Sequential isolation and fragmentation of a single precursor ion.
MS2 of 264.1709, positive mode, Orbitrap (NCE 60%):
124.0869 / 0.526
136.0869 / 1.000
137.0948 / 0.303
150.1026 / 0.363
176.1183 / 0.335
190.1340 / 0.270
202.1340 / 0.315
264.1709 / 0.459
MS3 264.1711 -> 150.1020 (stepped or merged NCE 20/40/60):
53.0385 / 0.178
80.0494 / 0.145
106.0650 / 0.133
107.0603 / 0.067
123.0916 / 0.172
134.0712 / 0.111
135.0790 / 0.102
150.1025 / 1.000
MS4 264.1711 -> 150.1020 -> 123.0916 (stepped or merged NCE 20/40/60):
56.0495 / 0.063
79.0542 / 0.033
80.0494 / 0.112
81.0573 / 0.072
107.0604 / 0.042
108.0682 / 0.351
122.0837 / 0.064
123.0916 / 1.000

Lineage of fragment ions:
C14H22N3O2+ -(C6H10O2)-> C8H12N3+ -(CHN)-> C7H11N2+
ADDUCT	[M+H]+
FORMULA	C14H21N3O2
SMILES	CCc1cc(N2CCCC(CCC(=O)O)C2)ncn1
